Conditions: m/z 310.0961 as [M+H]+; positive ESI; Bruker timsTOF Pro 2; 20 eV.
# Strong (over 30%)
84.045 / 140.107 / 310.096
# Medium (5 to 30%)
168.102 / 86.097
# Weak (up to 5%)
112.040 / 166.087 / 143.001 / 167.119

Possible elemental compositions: C14H16ClN3O3 (+2.6 ppm), C13H16N3O4P (+3.2 ppm), C11H17ClF5NO (-9.9 ppm); 51 CHNOPSFCl formulas within 10 ppm
Which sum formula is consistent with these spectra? C14H16ClN3O3
Formula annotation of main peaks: 140.107 C8H14NO+, 86.097 C5H12N+, 84.045 C4H6NO+
Give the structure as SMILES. CC(C)CN1CC(c2nc(-c3ccc(Cl)o3)no2)CC1=O
